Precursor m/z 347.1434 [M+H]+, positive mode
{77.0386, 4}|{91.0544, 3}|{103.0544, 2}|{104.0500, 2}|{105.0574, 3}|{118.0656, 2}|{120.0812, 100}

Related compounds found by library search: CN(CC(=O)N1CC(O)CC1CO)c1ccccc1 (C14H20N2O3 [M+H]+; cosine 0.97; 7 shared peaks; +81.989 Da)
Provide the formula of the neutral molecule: C18H22N2O3S
Diagnostic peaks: 77.0386 = phenyl
Tentative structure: COc1ccc(C)cc1S(=O)(=O)N1CCN(c2ccccc2)CC1
Compound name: 1-(2-methoxy-5-methylbenzenesulfonyl)-4-phenylpiperazine
Instrument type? Bruker timsTOF Pro 2
CE: 60 eV
CCS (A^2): 179.5
